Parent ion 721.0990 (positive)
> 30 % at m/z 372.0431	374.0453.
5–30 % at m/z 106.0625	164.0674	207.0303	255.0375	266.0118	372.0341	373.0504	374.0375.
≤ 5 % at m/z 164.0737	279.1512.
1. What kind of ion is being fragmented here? [2M+Na]+
2. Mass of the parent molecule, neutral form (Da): 349.0551
3. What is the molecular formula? C14H17ClFNO4S
4. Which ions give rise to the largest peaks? 164.0737 C6H14NO2S+, 164.0674 C7H11NNaO2+, 106.0625 C5H9NNa+
5. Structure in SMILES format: O=C(O)CC1CCCN(S(=O)(=O)Cc2c(F)cccc2Cl)C1
6. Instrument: Bruker timsTOF Pro 2
7. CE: 60 eV
8. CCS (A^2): 241.6
